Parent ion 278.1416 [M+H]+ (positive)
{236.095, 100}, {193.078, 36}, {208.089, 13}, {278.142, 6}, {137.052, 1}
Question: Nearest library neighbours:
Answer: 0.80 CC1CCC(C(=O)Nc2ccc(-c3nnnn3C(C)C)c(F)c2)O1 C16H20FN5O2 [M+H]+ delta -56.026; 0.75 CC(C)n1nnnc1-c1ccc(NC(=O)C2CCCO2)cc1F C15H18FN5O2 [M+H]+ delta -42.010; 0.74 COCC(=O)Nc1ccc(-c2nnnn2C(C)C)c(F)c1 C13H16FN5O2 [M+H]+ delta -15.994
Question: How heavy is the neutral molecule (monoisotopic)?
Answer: 277.1339
Question: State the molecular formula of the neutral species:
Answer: C13H16FN5O
Question: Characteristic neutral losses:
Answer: C3H6 (propene) to 236.095
Question: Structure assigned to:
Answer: N-{3-fluoro-4-[1-(propan-2-yl)-1H-1,2,3,4-tetrazol-5-yl]phenyl}propanamide
Question: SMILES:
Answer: CCC(=O)Nc1ccc(-c2nnnn2C(C)C)c(F)c1
Question: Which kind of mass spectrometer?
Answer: Bruker timsTOF Pro 2
Question: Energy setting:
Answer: 20 eV
Question: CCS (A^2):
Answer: 165.3
